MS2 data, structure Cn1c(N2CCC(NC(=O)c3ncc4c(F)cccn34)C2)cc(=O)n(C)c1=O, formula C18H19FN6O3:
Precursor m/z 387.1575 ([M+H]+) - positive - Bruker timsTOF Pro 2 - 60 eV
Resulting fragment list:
251.114:51[C11H15N4O3+] 165.066:37 163.031:43[C8H4FN2O+] 152.082:54[C7H10N3O+] 137.072:100 135.036:70[C7H4FN2+] 110.040:41 82.029:36[C4H4NO+]
Collision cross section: 187.9
